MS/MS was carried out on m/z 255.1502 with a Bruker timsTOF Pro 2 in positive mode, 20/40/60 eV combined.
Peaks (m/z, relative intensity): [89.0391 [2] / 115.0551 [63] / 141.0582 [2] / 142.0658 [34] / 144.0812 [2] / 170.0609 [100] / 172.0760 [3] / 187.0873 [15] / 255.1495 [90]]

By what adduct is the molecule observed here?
[M+H]+
Formula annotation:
C16H18N2O
Suggested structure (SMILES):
Cc1c(C(=O)NC(C)C2CC2)cnc2ccccc12
Substance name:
N-[(1R)-1-cyclopropylethyl]-4-methylquinoline-3-carboxamide
